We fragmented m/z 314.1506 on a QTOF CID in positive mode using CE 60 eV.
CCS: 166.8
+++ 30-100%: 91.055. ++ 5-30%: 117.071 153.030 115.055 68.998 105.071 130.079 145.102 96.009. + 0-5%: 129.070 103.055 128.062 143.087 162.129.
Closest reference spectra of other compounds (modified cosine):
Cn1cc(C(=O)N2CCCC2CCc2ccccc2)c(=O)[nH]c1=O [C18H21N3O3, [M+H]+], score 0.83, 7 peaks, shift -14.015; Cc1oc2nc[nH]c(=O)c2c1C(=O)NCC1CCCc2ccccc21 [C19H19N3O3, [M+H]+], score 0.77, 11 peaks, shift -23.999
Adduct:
[M+H]+
Uncharged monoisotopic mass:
313.1426
Composition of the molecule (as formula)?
C17H19N3O3
Write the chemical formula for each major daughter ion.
153.030 C6H5N2O3+, 145.102 C11H13+, 130.079 C10H10+, 117.071 C9H9+, 115.055 C9H7+, 105.071 C8H9+, 96.009 C4H2NO2+, 91.055 C7H7+
Unsaturation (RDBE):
10
What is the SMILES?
N1(C(=O)c2c[nH]c(=O)n(C)c2=O)CCCC1Cc1ccccc1
Assigned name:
5-(2-benzylpyrrolidine-1-carbonyl)-3-methyl-1,2,3,4-tetrahydropyrimidine-2,4-dione
